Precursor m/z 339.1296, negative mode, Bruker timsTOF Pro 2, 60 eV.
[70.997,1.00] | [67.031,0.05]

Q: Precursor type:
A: [M-H]-
Q: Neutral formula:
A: C18H20N4OS
Q: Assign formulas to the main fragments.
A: 67.031 C3H3N2-
Q: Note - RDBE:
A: 11
Q: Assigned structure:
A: Cc1nc(Cc2ccccc2)sc1C(=O)NC(C)Cn1ccnc1
